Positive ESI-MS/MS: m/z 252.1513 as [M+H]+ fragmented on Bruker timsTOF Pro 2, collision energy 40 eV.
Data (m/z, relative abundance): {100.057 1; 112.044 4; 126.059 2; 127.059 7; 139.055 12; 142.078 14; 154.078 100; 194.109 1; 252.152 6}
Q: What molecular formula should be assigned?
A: C13H18FN3O
Q: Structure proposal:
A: CCc1ncnc(N2CC3(CCOCC3)C2)c1F
